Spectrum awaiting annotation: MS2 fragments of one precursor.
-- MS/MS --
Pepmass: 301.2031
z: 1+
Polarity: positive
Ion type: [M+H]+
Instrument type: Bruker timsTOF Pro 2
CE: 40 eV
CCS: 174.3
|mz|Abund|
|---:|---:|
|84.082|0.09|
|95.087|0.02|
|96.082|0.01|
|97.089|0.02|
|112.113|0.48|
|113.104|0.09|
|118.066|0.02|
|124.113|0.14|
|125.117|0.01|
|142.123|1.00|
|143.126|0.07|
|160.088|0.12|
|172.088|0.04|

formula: C17H24N4O
groups: alcohol; tertiary amine; benzene ring; pyrrolidine
smiles: Cn1c(CN2CCCC2C(C)(C)O)nnc1-c1ccccc1
